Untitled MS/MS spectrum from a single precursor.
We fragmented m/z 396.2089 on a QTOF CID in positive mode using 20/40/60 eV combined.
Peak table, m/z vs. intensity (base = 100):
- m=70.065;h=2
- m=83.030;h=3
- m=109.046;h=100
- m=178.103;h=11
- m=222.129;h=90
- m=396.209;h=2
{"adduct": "[M+H]+", "formula": "C23H26FN3O2", "smiles": "Cc1ccccc1Cc1noc(CN(Cc2ccc(F)cc2)C2CCOCC2)n1"}
